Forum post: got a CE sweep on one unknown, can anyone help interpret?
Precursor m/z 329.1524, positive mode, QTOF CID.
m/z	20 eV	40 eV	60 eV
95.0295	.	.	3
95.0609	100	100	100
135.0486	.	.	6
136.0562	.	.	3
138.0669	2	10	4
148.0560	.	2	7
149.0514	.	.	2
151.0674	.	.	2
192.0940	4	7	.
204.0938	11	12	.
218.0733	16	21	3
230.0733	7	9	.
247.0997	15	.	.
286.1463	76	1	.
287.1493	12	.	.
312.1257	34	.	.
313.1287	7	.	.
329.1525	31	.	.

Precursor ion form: [M+H]+. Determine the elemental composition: C16H17FN6O. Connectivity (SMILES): Cn1nccc1CNC(=O)Nc1cc(C)n(-c2cccc(F)c2)n1.
